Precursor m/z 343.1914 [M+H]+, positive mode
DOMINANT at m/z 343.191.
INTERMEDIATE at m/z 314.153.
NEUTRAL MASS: 342.1844
CANDIDATE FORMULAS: C22H22N4 (-0.9 ppm), C21H26O4 (+3.0 ppm), C9H21F3N10O (-3.1 ppm), C19H23FN4O (-4.3 ppm), C13H30N2O6S (+4.9 ppm); 22 CHNOPSFCl formulas within 5 ppm
FORMULA: C22H22N4
PRECURSOR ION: C22H23N4+
FRAGMENTS: 314.153 C20H18N4+
SMILES: CCn1c(=NN=c2ccc3ccccc3n2CC)ccc2ccccc21
INSTRUMENT: Orbitrap ID-X
COLLISION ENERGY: NCE 20
